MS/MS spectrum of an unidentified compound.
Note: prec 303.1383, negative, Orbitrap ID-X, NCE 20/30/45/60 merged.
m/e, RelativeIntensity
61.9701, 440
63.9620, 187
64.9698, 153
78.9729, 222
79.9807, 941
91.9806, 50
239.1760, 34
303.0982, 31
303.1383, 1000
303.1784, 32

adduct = [M-H]-
formula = C13H24N2O4S
smiles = COCC1(C(=O)N2CC(C)C(CS(N)(=O)=O)C2)CCC1
name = rac-[(3R,4R)-1-[1-(methoxymethyl)cyclobutanecarbonyl]-4-methylpyrrolidin-3-yl]methanesulfonamide
